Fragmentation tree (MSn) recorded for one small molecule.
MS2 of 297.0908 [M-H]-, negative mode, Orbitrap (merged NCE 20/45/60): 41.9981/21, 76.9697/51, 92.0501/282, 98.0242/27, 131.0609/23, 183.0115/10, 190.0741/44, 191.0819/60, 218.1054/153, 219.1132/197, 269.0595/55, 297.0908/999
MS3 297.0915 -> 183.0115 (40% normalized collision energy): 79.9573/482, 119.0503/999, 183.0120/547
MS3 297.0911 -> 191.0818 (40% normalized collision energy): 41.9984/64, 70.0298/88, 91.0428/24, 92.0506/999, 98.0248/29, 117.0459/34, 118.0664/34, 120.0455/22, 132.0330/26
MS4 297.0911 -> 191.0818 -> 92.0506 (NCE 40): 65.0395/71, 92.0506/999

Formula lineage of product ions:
C13H17N2O4S- -(C5H10N2O)-> C8H7O3S-
C13H17N2O4S- -(C3H6O2S)-> C10H11N2O2- -(C4H5NO2)-> C6H6N-
Formula	C13H18N2O4S
Smiles	CS(=O)(=O)Nc1ccc(C(=O)NCC2(O)CCC2)cc1
